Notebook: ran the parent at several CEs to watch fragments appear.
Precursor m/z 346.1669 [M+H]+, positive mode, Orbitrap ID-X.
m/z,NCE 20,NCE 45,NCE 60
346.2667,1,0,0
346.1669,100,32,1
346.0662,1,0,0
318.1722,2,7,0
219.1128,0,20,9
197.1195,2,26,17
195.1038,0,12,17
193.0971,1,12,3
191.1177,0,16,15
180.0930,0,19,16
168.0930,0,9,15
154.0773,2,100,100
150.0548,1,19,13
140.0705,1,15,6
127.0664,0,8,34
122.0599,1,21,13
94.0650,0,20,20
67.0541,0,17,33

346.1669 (C17H21FN5O2+) rules the low-energy spectrum, and 154.0773 (C7H9FN3+) rules the high-energy one.
Q: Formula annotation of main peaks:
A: 219.1128 C12H15N2O2+; 197.1195 C9H14FN4+; 195.1038 C9H12FN4+; 193.0971 C10H13N2O2+; 191.1177 C11H15N2O+; 180.0930 C9H11FN3+; 168.0930 C8H11FN3+; 154.0773 C7H9FN3+
Q: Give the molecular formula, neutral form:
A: C17H20FN5O2
Q: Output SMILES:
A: Cc1ncnc(N2CCN(C(=O)c3onc4c3CCCC4)CC2)c1F
